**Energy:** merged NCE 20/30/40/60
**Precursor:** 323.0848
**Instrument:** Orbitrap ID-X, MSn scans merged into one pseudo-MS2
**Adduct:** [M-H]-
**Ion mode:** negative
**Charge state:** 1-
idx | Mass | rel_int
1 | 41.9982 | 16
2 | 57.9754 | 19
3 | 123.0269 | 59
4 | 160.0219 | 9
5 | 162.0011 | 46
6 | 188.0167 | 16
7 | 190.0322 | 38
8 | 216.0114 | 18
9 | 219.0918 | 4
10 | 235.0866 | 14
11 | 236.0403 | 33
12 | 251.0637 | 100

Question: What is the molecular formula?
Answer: C18H16N2O2S
Question: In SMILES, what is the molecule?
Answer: c1cccc2c1NC(=O)C21SCCC(=O)N1c1ccc(C)cc1
